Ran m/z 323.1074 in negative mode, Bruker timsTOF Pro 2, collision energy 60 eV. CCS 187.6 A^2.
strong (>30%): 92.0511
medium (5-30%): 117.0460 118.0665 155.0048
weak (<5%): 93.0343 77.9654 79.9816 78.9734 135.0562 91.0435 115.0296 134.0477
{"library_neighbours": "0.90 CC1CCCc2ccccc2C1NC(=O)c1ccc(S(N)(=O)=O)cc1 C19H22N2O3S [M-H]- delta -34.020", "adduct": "[M-H]-", "formula": "C15H20N2O4S", "smiles": "CC1(NC(=O)c2ccc(S(N)(=O)=O)cc2)CCOC1C1CC1"}
